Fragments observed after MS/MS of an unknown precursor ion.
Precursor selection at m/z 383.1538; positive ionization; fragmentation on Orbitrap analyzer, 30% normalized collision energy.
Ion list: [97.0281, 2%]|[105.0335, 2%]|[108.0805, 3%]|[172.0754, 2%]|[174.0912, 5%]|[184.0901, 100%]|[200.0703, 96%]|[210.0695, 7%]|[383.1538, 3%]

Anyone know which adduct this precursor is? [M+H]+. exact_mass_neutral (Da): 382.1463. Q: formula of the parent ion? C20H23N4O2S+. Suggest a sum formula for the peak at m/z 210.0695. C9H12N3OS+. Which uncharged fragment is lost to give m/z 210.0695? C11H11NO. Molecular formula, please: C20H22N4O2S. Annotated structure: Cc1oc(-c2ccccc2)nc1CC(=O)Nc1ncc(C2CCNCC2)s1.
